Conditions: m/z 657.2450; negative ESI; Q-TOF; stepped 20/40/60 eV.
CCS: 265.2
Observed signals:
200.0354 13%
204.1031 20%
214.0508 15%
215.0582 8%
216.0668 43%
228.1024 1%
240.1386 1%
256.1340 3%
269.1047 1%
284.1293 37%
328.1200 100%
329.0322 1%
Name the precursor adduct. [2M-H]-. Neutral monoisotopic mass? 329.1263. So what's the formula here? C18H19NO5. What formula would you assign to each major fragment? 328.1200 C18H18NO5-; 284.1293 C17H18NO3-; 256.1340 C16H18NO2-; 216.0668 C12H10NO3-; 214.0508 C12H8NO3-; 204.1031 C12H14NO2-. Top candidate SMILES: O=C(NCc1ccc(C(=O)O)o1)c1cccc(OC2CCCC2)c1.
